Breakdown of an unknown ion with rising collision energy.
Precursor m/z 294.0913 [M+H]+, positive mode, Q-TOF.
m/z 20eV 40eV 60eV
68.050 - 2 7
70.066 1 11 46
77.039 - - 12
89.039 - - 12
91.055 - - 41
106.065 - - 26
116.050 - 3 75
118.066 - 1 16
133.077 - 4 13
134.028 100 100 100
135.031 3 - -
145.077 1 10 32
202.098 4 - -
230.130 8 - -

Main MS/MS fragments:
145.077 C9H9N2+; 134.028 C4H8NO2S+; 133.077 C8H9N2+; 91.055 C7H7+; 89.039 C7H5+; 77.039 C6H5+; 70.066 C4H8N+
Best-fit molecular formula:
C13H15N3O3S
Structure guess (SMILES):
Cc1ccccc1-c1noc(CN2CCCS2(=O)=O)n1
Can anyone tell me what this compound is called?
2-{[3-(2-methylphenyl)-1,2,4-oxadiazol-5-yl]methyl}-1lambda6,2-thiazolidine-1,1-dione
